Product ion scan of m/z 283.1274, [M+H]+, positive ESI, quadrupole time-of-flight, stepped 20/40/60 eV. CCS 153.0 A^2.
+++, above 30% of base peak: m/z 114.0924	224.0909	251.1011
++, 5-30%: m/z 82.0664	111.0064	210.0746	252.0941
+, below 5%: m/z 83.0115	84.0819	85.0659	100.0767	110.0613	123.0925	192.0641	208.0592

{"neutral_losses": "CH4O (methanol) to 251.1011", "formula": "C11H17F3N2O3", "smiles": "COCC1(C(=O)NC)CCCN1C(=O)CC(F)(F)F"}
